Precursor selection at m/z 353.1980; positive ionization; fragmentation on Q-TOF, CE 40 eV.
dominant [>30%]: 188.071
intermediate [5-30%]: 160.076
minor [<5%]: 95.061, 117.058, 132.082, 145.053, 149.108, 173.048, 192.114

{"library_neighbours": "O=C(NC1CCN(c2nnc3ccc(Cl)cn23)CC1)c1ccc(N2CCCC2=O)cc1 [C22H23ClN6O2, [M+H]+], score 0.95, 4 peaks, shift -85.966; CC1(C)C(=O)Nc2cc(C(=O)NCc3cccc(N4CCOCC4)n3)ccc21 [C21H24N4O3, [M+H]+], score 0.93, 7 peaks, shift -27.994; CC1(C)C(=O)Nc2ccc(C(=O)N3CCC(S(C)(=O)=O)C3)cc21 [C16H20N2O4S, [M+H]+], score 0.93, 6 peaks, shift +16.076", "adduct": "[M+H]+", "formula": "C20H24N4O2", "fragments": "192.114 C10H14N3O+, 188.071 C11H10NO2+, 160.076 C10H10NO+", "smiles": "Cn1cc(CC2CCN(C(=O)c3ccc4c(c3)C(C)(C)C(=O)N4)C2)cn1", "name": "3,3-dimethyl-5-{3-[(1-methyl-1H-pyrazol-4-yl)methyl]pyrrolidine-1-carbonyl}-2,3-dihydro-1H-indol-2-one"}
